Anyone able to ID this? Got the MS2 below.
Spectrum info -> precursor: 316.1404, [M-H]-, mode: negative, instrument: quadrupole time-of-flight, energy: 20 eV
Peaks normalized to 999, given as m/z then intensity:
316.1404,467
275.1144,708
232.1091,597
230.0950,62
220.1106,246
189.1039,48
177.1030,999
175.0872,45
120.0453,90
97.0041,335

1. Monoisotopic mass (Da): 317.1488
2. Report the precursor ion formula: C15H18N5O3-
3. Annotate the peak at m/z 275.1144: C13H15N4O3-
4. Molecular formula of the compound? C15H19N5O3
5. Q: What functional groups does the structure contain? phenol; aniline nitrogen; urea; benzene ring; piperazine
6. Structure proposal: Cc1noc(CNC(=O)N2CCN(c3cccc(O)c3)CC2)n1
